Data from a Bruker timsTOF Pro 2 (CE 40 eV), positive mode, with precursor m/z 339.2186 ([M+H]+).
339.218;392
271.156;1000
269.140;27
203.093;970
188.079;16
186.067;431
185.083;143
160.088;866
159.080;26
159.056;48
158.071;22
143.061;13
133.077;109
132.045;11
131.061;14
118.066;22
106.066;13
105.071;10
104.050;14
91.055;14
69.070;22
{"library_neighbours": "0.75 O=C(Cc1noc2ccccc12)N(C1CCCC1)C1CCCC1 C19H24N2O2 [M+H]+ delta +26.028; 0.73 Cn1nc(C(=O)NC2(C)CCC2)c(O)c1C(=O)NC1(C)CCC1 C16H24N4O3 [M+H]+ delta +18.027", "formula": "C20H26N4O", "smiles": "Cc1cc(C(=O)N(C2CCCC2)C2CCCC2)ccc1-n1cncn1"}
